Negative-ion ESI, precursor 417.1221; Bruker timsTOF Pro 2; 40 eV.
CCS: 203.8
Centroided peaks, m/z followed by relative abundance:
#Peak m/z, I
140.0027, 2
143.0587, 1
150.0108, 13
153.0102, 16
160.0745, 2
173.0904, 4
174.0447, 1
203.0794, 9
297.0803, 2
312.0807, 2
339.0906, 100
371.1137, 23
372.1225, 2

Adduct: [M+HCOO]-
Formula: C20H21ClN2O3
Smiles: c1cc(Cl)ccc1C(CNC(=O)c1ccc2c(c1)CCN2C(C)=O)OC
Name: 1-acetyl-N-[2-(4-chlorophenyl)-2-methoxyethyl]-2,3-dihydro-1H-indole-5-carboxamide
